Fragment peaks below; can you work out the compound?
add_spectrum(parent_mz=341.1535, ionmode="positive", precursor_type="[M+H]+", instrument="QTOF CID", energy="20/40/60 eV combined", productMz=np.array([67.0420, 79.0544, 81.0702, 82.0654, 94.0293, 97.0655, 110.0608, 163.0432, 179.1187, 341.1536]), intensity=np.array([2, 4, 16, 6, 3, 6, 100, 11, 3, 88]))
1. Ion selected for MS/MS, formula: C16H25N2O4S+
2. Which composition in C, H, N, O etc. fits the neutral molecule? C16H24N2O4S
3. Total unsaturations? 6
4. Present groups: sulfonamide; pyridine; pyrrolidine
5. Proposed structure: Cc1ccc(OC2CCN(S(=O)(=O)CCC3CCCO3)C2)cn1
